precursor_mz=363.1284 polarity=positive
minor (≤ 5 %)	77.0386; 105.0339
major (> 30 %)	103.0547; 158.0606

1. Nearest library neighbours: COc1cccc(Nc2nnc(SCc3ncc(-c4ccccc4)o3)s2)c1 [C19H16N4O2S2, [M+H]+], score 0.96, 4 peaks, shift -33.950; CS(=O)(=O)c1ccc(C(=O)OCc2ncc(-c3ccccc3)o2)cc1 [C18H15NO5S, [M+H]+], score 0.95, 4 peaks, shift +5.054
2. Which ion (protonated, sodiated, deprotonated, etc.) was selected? [M+H]+
3. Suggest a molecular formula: C20H18N4OS
4. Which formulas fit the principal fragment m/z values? 158.0606 C10H8NO+
5. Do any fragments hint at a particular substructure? 77.0386 = phenyl
6. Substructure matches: thioether; benzene ring
7. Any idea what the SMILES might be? Cc1nnc(SCc2ncc(-c3ccccc3)o2)n1Cc1ccccc1
8. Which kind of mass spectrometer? Bruker timsTOF Pro 2
9. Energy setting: 40 eV
10. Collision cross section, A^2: 190.4
